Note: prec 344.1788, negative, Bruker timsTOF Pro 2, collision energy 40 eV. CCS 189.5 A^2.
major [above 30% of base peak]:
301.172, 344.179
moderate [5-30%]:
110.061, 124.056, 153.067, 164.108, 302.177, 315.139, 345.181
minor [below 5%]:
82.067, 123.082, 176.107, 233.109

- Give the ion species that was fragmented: [M-H]-
- Which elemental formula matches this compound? C19H24FN3O2
- Compound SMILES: O=C1N(C2CCCN(c3ccc(F)cc3C)C2)C(=O)NC12CCCC2
